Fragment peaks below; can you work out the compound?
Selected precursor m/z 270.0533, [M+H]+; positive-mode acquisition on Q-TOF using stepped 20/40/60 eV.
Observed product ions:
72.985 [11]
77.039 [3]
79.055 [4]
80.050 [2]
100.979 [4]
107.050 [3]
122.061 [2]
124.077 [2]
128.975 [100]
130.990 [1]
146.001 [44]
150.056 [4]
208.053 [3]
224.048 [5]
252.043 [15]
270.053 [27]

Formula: C12H12ClNO4
Smiles: O=C(O)C1CC2CCC1N2C(=O)c1ccc(Cl)o1
